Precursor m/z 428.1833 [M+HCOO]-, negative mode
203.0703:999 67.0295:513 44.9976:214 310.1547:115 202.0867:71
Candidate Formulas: C21H31ClFNS (+0.3 ppm), C18H26FN3O5 (-1.4 ppm), C21H25N3O4 (+1.5 ppm), C22H21N7 (-1.9 ppm), C19H22FN7O (-4.9 ppm); 33 CHNOPSFCl formulas within 5 ppm
Formula: C21H25N3O4
Precursor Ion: C22H26N3O6-
Fragments: 310.1547 C18H20N3O2-, 202.0867 C12H12NO2-, 67.0295 C3H3N2-
Groups: amide; benzene ring; imidazole
Smiles: CCCc1cc(=O)oc2cc(OC(C)C(=O)NCCCn3ccnc3)ccc12
Instrument: Orbitrap ID-X
Collision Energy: NCE 60%
